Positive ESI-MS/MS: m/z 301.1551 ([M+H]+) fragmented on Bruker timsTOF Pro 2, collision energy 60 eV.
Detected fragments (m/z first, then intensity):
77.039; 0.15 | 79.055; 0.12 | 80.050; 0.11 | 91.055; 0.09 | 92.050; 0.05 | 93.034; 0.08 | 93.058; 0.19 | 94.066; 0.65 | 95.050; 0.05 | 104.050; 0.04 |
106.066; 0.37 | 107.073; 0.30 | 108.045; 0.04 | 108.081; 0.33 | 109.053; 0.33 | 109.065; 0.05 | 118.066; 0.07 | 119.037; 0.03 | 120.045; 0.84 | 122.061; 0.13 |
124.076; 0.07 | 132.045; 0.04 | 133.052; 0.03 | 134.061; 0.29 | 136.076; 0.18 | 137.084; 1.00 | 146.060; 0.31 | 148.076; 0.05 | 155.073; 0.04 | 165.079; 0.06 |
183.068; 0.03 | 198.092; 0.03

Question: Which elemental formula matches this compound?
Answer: C17H20N2O3
Question: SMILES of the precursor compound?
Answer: COc1cc(C)nc(CN2CC(CO)Oc3ccccc32)c1
